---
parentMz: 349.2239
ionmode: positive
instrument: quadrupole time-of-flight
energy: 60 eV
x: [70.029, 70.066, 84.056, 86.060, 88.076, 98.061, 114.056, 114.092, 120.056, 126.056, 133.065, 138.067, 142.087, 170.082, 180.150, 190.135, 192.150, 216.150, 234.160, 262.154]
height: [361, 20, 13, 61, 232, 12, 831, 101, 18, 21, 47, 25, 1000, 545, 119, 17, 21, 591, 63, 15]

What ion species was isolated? [M+H]+
Mass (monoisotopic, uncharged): 348.2161
Molecular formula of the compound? C18H28N4O3
Double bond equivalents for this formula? 7
Please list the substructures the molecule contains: amide; morpholine; pyrazole
Output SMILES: O=C(CCC(=O)N1CCOCC1)Nc1cc(CC2CCCCC2)n[nH]1
